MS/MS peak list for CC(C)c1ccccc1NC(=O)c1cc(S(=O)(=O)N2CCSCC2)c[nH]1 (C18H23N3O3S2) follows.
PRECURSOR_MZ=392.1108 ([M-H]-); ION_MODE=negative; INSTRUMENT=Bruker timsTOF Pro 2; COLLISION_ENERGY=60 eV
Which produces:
mz,intensity,formula
242.105,11,
231.026,12,C8H11N2O2S2-
226.111,100,C14H14N2O-
225.103,30,C14H13N2O-
197.109,16,C13H13N2-
183.056,10,C11H7N2O-
162.092,30,C10H12NO-
129.997,6,C4H4NO2S-
128.989,82,C4H3NO2S-
81.022,61,
65.027,6,C4H3N-
64.019,7,C4H2N-
